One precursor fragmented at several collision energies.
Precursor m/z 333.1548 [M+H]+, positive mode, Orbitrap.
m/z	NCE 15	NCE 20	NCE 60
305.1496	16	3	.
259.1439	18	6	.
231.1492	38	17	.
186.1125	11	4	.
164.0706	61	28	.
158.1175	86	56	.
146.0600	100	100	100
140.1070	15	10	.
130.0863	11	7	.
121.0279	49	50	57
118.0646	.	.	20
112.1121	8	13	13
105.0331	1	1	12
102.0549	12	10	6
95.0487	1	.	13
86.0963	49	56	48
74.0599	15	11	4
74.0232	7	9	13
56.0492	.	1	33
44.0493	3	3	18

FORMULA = C16H20N4O4
SMILES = CC(C)CC(NC(=O)C(C)n1nnc2ccccc2c1=O)C(=O)O
